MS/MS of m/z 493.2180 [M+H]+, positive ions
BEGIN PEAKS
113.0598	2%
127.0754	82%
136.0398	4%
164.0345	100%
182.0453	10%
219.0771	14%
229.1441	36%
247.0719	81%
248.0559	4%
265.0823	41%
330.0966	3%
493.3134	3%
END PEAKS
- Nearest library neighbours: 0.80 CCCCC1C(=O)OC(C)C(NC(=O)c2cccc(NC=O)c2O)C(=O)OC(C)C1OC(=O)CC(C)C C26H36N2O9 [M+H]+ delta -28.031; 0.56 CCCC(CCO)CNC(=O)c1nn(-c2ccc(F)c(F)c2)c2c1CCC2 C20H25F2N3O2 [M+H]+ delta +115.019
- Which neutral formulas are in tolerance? C24H32N2O9 (-0.1 ppm), C28H33ClN4S (-1.5 ppm), C28H29F5O2 (+4.0 ppm), C14H30F6N6O6 (-4.8 ppm); 140 CHNOPSFCl formulas within 5 ppm
- From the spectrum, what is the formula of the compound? C24H32N2O9
- What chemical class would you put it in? Benzene and substituted derivatives / Benzoic acids and derivatives
- 2D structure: C(=O)(O)C(CC)C(OC(=O)C(C)CC)C(C)OC(=O)C(=CC)NC(=O)c1cccc(NC=O)c1O
- Which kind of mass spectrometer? Orbitrap ID-X
- CE: 20% (normalized)
